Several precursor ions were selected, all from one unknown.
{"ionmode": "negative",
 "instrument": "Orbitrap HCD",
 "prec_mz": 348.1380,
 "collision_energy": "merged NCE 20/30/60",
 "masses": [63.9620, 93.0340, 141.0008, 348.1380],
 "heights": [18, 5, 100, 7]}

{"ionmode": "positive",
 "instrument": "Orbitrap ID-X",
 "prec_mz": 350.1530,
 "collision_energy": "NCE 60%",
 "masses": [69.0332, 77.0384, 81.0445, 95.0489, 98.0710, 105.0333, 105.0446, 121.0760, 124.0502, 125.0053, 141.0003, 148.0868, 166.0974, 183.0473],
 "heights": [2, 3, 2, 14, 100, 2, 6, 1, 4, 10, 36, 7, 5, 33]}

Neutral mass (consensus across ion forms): 349.1453 from 348.1380 as [M-H]-; 349.1457 from 350.1530 as [M+H]+
What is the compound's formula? C17H23N3O3S. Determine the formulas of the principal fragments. from the [M-H]- precursor, 63.9620 O2S-. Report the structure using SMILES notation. Cc1cc(NC(=O)CCCS(=O)(=O)c2ccccc2)n(C(C)C)n1.
